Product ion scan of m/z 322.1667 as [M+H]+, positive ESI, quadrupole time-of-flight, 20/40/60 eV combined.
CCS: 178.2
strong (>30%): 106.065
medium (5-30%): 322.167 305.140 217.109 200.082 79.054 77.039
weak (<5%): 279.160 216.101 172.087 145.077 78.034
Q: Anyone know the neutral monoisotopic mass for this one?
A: 321.1590
Q: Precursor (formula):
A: C18H20N5O+
Q: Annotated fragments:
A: 305.140 C18H17N4O+; 217.109 C11H13N4O+; 200.082 C11H10N3O+; 106.065 C7H8N+; 78.034 C5H4N+; 77.039 C6H5+
Q: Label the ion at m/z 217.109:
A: C11H13N4O+
Q: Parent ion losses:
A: H3N (ammonia) to 305.140
Q: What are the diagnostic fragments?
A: 77.039 = phenyl
Q: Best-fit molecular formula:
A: C18H19N5O
Q: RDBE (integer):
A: 12
Q: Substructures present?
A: amide, aniline nitrogen, benzene ring, pyridine, pyrazole
Q: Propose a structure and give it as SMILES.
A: Cc1cnn(-c2ccc(C(N)=O)cc2NCc2cccnc2C)c1
